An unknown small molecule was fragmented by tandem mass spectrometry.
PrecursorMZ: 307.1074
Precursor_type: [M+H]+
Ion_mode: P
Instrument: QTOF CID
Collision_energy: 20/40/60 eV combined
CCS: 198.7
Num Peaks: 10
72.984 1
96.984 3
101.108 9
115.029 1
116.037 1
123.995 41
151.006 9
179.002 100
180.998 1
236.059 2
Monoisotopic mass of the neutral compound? 306.0996. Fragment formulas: 123.995 C6H3ClN+, 101.108 C5H13N2+. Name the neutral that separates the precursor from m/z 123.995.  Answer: C7H13N5O. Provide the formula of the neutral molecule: C13H15ClN6O. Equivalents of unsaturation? 9. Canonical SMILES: n1nncn1-c1ccc(C(=O)N2CCCNCC2)c(Cl)c1.
